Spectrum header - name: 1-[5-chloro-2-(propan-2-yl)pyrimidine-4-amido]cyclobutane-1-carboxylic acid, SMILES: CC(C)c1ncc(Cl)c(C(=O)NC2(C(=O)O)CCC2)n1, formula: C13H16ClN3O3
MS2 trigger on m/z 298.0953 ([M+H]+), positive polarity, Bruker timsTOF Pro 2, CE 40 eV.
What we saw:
m/z 85.980 [9] 112.991 [75] 155.038 [100] 157.053 [4] 171.069 [21] 182.049 [4] 183.069 [10] 188.119 [9] 224.058 [3] 224.096 [25].
CCS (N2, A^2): 166.0
